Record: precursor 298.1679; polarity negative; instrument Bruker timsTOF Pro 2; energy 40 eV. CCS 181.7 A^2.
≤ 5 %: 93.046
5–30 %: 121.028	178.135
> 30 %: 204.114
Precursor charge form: [M-H]-. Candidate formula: C16H21N5O. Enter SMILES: O=C(Nc1cccnc1)Nc1cc(CC2CCCCC2)n[nH]1.
